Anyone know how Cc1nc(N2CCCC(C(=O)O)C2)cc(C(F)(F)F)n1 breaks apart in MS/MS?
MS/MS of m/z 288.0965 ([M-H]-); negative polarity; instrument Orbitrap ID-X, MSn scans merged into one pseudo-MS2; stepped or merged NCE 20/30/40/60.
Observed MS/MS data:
strong (>30%): 244.1063
medium (5-30%): 65.0144 176.0440 189.0518 288.0963
weak (<5%): 68.9957
